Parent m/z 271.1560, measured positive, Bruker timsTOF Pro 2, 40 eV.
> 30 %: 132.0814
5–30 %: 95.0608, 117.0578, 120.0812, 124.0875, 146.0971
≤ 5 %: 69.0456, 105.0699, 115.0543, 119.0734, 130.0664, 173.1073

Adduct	[M+H]+
Precursor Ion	C15H19N4O+
Fragments	132.0814 C9H10N+; 124.0875 C6H10N3+; 120.0812 C8H10N+; 117.0578 C8H7N+; 95.0608 C5H7N2+
Formula	C15H18N4O
Rdbe	9
Smiles	c1cccc2c1N(C(=O)CNCCn1cccn1)CC2
